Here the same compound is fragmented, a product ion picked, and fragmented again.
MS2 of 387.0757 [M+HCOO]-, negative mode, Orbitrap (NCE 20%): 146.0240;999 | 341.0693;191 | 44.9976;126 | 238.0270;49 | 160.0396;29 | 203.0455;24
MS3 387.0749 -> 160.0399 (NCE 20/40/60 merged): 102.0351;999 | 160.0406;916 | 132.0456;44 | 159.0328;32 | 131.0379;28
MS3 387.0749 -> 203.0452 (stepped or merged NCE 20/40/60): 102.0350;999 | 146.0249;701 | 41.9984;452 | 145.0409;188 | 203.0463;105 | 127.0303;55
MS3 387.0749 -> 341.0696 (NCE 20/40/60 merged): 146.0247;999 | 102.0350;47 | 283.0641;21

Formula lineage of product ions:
C19H16ClN2O5- -(C10H10ClNO3)-> C9H6NO2-
C19H16ClN2O5- -(C9H9ClO2)-> C10H7N2O3-
C19H16ClN2O5- -(CH2O2)-> C18H14ClN2O3-
Q: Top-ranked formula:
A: C18H15ClN2O3
Q: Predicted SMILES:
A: N#Cc1ccc(C(=O)OCC(=O)NCCc2ccc(Cl)cc2)cc1
